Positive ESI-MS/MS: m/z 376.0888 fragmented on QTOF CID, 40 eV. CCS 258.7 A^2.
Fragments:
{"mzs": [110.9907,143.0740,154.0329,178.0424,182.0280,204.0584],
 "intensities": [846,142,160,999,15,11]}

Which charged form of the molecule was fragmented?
[M+H]+
Neutral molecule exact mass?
375.0808
Product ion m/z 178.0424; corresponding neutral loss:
C8H10N2O2S
Neutral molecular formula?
C18H18ClN3O2S
Index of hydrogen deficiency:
11
Structure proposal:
CC(NC(=O)c1cccs1)C(=O)NCCc1c[nH]c2ccc(Cl)cc12
